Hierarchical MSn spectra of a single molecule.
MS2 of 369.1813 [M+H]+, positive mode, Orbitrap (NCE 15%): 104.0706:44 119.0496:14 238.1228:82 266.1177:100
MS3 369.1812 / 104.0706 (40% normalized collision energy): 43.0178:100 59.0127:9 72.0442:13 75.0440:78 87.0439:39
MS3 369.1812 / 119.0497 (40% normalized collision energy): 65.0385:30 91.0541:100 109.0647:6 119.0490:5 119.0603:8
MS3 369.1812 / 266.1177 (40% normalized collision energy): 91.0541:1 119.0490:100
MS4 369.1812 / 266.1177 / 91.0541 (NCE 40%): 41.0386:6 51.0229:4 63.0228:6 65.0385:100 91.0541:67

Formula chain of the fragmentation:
C21H25N2O4+, minus C17H15NO2 gives C4H10NO2+
C21H25N2O4+, minus C13H18N2O3 gives C8H7O+
C21H25N2O4+, minus C4H9NO2 gives C17H16NO2+, minus C10H9NO2 gives C7H7+
Question: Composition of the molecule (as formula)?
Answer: C21H24N2O4
Question: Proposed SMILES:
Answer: COC(=O)CCNC(=O)C(Cc1ccccc1)NC(=O)c1ccc(C)cc1
